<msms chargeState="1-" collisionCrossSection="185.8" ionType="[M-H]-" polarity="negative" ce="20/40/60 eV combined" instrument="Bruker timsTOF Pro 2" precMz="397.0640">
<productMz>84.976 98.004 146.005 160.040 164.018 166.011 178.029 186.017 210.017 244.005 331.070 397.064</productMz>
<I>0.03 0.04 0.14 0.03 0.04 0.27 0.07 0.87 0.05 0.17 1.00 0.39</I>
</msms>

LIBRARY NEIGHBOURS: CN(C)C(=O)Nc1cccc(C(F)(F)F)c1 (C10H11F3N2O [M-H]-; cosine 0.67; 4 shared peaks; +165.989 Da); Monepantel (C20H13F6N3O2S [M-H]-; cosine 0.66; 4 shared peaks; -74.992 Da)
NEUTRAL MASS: 398.0712
FORMULA: C18H14F4N2O2S
SMILES: O=C(Nc1cc(C(F)(F)F)ccc1F)C1CSCN1C(=O)c1ccccc1
